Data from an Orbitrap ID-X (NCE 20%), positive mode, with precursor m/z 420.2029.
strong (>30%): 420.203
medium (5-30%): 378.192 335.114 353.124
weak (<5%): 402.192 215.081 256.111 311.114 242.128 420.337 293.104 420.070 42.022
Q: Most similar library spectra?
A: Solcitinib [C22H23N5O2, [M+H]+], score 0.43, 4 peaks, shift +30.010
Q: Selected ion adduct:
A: [M+H]+
Q: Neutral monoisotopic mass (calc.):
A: 419.1957
Q: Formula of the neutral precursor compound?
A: C23H25N5O3
Q: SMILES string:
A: CC(=O)Nc1ccc(NC(=O)Cn2nc(C(=O)N3CCCCC3)c3ccccc32)cc1
Q: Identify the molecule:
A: N-(4-ACETAMIDOPHENYL)-2-[3-(PIPERIDINE-1-CARBONYL)-1H-INDAZOL-1-YL]ACETAMIDE
